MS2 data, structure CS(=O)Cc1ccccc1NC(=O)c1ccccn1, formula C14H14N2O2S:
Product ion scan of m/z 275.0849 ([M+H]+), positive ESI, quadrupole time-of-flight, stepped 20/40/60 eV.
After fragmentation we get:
s 30-100%: 78.0337 211.0872. m 5-30%: 92.0496 106.0289 182.0834 183.0920. w 0-5%: 167.0730 193.0764.
CCS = 157.6
